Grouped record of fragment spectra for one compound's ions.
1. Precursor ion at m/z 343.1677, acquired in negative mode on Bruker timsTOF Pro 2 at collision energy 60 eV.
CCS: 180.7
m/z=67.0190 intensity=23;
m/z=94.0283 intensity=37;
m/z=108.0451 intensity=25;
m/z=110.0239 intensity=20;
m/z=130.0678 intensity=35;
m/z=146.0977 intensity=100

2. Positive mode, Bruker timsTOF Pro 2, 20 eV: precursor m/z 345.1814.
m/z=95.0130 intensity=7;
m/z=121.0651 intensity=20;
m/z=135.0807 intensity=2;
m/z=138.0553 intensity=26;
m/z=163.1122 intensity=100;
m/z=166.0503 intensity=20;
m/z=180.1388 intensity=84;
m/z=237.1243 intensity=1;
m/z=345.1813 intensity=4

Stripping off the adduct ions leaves 344.1750 from 343.1677 as [M-H]-, 344.1741 from 345.1814 as [M+H]+.
Formula: C19H24N2O4
Fragments: from the [M+H]+ precursor, 180.1388 C11H18NO+; 166.0503 C8H8NO3+; 163.1122 C11H15O+; 138.0553 C7H8NO2+; 95.0130 C5H3O2+
Smiles: COc1ccccc1C(C)(C)CNC(=O)C(C)NC(=O)c1ccoc1
